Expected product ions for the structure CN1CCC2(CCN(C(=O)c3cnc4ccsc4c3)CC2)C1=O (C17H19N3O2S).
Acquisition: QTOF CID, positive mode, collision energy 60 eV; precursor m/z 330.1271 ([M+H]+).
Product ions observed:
- LARGE (> 30 %): 134.006 [C7H4NS+]
- MEDIUM (5–30 %): 90.035 [C6H4N+] / 136.022 [C7H6NS+] / 162.002 [C8H4NOS+] / 164.017 [C8H6NOS+]
- SMALL (≤ 5 %): 106.996 / 109.011 / 175.098
Collision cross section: 178.7
